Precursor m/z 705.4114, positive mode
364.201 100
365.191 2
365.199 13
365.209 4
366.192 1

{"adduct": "[2M+Na]+", "formula": "C20H27N3O2", "instrument": "Bruker timsTOF Pro 2", "collision_energy": "stepped 20/40/60 eV", "ccs": "275.8"}
